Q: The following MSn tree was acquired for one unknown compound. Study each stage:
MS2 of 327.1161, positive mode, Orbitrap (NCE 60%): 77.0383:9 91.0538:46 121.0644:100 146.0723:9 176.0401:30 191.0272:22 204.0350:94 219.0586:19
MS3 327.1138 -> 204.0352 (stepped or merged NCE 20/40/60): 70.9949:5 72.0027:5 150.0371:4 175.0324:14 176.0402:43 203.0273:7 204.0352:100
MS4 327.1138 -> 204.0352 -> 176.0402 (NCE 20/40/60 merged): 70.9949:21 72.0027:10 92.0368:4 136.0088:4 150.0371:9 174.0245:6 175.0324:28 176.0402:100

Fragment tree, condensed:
C18H19N2O2S+ -(C8H11O)-> C10H8N2OS+ -(CO)-> C9H8N2S+
Which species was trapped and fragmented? [M+H]+. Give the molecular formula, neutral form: C18H18N2O2S. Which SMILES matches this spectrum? COc1ccc(Nc2nc(Cc3cccc(OC)c3)cs2)cc1.
